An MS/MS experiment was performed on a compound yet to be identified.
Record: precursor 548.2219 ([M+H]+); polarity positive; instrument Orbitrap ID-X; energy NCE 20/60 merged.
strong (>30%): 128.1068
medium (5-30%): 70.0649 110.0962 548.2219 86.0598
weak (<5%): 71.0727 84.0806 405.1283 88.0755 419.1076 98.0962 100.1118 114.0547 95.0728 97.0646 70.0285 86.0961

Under [M+H]+, neutral M equals 548.2219 - 1.0073 = 547.2146 Da.
formula_candidates=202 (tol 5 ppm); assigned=C30H33N3O5S; error=+1.0 ppm; rdbe=16
Interpretation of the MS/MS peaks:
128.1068 C7H14NO+, loss of C23H20N2O4S
110.0962 C7H12N+, loss of C23H22N2O5S
86.0598 C4H8NO+, loss of C26H26N2O4S
71.0727 C4H9N+, loss of C26H25N2O5S
70.0649 C4H8N+, loss of C26H26N2O5S
Substructures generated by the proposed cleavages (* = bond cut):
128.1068 *CN1CC(C)OC(C)C1
86.0598 *N1CCOCC1
Answer: C30H33N3O5S, CC1CN(CC(=O)Nc2ccc3c(c2)Cc2cccc(-c4cc(=O)cc(N5CCOCC5)o4)c2S3)CC(C)O1
